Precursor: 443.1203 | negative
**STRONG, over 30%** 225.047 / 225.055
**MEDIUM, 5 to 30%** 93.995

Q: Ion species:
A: [M-H]-
Q: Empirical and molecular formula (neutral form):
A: C21H24N4O3S2
Q: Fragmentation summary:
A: 93.995 CH4NO2S-
Q: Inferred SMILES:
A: CS(=O)(=O)N1CCC(CNC(=O)c2cn(-c3ccccc3)nc2-c2cccs2)CC1
Q: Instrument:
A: Bruker timsTOF Pro 2
Q: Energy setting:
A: 40 eV
Q: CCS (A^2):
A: 210.4
